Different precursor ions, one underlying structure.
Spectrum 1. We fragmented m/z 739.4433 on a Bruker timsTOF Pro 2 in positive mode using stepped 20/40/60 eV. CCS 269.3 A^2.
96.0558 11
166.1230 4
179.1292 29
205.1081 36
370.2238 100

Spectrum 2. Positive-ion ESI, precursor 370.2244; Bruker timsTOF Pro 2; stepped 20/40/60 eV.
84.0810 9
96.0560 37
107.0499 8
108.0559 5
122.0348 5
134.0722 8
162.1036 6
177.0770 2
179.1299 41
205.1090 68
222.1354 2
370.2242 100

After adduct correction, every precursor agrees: 369.2180 from 739.4433 as [2M+H]+, 369.2171 from 370.2244 as [M+H]+.
Which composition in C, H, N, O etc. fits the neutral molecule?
C20H27N5O2
Which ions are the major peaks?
from the [M+H]+ precursor, 205.1090 C10H13N4O+, 179.1299 C9H15N4+, 107.0499 C7H7O+, 96.0560 C4H6N3+, 84.0810 C5H10N+
Q: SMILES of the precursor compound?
CC(CCc1ccc(O)cc1)NC(=O)N1CCC(Nc2cccnn2)CC1
Molecule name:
N-[4-(4-hydroxyphenyl)butan-2-yl]-4-[(pyridazin-3-yl)amino]piperidine-1-carboxamide
